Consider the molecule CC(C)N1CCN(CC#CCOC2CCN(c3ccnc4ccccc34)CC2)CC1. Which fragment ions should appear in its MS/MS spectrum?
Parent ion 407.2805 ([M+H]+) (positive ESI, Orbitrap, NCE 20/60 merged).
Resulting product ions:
# large
227.1178 [C14H15N2O+], 281.1651 [C18H21N2O+], 407.2802 [C25H35N4O+]
# medium
98.0960 [C6H12N+], 157.0756 [C10H9N2+], 211.1228 [C14H15N2+], 217.1334 [C13H17N2O+], 267.1491 [C17H19N2O+]
# small
70.0649 [C4H8N+], 86.0961 [C5H12N+], 113.1069 [C6H13N2+], 130.0648 [C9H8N+], 141.1383 [C8H17N2+], 169.0758 [C11H9N2+], 229.1336 [C14H17N2O+]
